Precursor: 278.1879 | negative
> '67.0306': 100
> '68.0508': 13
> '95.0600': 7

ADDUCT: [M-H]-
FORMULA: C15H25N3O2
FRAGMENTS: 95.0600 C5H7N2-, 68.0508 C4H6N-, 67.0306 C3H3N2-
SMILES: CCn1nccc1C(=O)NCC1CCOC1C(C)(C)C
INSTRUMENT: Bruker timsTOF Pro 2
COLLISION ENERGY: 40 eV
CCS: 172.2
